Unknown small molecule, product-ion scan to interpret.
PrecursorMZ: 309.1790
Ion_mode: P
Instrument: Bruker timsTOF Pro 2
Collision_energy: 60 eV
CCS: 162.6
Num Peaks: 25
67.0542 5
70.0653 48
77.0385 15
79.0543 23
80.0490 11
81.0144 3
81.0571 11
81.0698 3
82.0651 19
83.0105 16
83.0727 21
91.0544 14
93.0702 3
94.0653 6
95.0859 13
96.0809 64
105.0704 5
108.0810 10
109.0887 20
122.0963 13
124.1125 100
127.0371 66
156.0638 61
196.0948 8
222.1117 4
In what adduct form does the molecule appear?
[M+H]+
Molecular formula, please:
C14H23F3N2O2
Proposed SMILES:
C1CC(C2CCCN2CCOCC(F)(F)F)N(C(C)=O)C1
Record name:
1-{1'-[2-(2,2,2-trifluoroethoxy)ethyl]-[2,2'-bipyrrolidin]-1-yl}ethan-1-one
